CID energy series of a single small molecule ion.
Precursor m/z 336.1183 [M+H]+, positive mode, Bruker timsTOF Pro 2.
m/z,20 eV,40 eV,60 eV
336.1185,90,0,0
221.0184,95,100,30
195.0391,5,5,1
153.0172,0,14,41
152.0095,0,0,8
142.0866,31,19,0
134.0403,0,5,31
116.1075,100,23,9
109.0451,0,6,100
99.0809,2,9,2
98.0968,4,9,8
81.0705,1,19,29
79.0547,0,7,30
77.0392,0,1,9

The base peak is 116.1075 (C6H14NO+) when the collision energy is low and 109.0451 (C7H6F+) when it is high.
Question: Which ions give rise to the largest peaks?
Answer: 221.0184 C10H6FN2OS+; 142.0866 C7H12NO2+; 116.1075 C6H14NO+; 109.0451 C7H6F+; 81.0705 C6H9+; 79.0547 C6H7+
Question: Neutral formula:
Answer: C16H18FN3O2S
Question: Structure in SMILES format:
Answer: O=C(Nc1ncc(-c2ccccc2F)s1)N1CCC(CO)CC1
